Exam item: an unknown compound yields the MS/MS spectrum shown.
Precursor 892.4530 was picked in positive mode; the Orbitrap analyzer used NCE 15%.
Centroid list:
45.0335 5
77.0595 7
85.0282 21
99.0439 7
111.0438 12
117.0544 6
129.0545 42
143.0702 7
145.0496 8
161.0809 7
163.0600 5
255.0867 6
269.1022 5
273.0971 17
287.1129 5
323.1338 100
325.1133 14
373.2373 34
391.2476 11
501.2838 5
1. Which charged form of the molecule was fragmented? [M+NH4]+
2. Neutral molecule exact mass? 874.4198
3. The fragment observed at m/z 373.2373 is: C23H33O4+
4. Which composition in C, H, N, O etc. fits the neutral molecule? C42H66O19
5. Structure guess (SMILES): COC1C(O)C(OC2CCC3(C)C(CCC4C3CCC35COC6(COC(=O)C6)C3CCC45O)C2)OC(C)C1OC1OC(CO)C(OC2OC(CO)C(O)C(O)C2O)C(O)C1O
